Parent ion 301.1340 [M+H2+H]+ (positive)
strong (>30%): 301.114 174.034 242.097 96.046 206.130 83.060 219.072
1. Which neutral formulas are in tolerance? C9H19FN4O4S (-0.1 ppm), C12H16ClFN6 (+0.6 ppm), C12H18N4O3S (+3.7 ppm), C16H20ClFO2 (-8.4 ppm); 40 CHNOPSFCl formulas within 10 ppm
2. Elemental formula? C12H18N4O3S
3. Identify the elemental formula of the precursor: C12H21N4O3S+
4. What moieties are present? lactam; sulfonamide; piperidine; pyrazole
5. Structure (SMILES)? CN1CC2C(CCCN2S(=O)(=O)c2ccnn2C)C1=O
6. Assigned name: (4aR,7aS)-6-methyl-1-[(1-methyl-1H-pyrazol-5-yl)sulfonyl]-octahydro-1H-pyrrolo[3,4-b]pyridin-5-one
7. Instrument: Bruker timsTOF Pro 2
8. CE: 20 eV
9. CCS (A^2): 160.8
